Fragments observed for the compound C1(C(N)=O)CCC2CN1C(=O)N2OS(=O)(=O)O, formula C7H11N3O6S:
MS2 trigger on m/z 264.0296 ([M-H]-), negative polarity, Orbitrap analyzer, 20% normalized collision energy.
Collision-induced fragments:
79.9567 [78][O3S-] 95.9516 [123][O4S-] 96.9594 [107][HO4S-] 264.0285 [1000][C7H10N3O6S-]
